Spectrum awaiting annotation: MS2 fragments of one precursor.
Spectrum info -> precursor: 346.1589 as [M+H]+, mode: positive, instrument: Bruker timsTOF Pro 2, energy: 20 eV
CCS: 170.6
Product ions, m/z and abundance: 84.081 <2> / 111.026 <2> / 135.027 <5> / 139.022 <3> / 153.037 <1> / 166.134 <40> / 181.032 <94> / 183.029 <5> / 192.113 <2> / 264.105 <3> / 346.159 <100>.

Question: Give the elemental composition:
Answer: C18H23N3O2S
Question: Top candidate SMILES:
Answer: c12ccsc1C(CC(=O)N1CCCC(n3cc(C)cn3)C1)OCC2
